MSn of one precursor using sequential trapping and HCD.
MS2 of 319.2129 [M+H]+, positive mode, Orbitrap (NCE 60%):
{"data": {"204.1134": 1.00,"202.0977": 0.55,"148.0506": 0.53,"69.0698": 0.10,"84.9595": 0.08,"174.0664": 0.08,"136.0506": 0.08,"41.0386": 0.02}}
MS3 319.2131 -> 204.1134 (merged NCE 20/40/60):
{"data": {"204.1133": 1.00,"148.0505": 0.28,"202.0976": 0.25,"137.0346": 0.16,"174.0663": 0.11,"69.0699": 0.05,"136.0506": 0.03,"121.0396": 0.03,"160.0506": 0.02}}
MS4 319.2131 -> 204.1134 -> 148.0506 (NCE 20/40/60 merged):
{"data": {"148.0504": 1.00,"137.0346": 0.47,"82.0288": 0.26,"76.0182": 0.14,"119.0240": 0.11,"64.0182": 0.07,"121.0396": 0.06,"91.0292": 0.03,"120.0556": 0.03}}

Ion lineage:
C17H27N4O2+ -(C6H13NO)-> C11H14N3O+ -(C4H8)-> C7H6N3O+
What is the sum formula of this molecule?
C17H26N4O2
Please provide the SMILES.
CCC1(O)CCN(C(=O)Nc2ccc(N3CCCCC3)nc2)C1
